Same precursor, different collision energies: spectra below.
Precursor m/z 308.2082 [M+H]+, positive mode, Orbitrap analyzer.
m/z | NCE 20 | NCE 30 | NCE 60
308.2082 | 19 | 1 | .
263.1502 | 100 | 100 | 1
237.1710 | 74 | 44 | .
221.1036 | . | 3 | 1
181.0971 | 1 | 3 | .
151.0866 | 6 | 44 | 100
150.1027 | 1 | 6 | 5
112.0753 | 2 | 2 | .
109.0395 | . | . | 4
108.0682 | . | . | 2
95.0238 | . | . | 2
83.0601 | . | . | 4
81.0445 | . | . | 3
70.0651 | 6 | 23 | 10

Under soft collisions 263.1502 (C13H19N4O2+) leads; under hard collisions 151.0866 (C8H11N2O+) leads.
1. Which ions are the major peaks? 263.1502 C13H19N4O2+, 237.1710 C12H21N4O+, 151.0866 C8H11N2O+, 70.0651 C4H8N+
2. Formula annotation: C15H25N5O2
3. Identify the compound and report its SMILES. CCNC(=O)N1CCC(NC(=O)c2cc(C(C)C)nn2C)C1
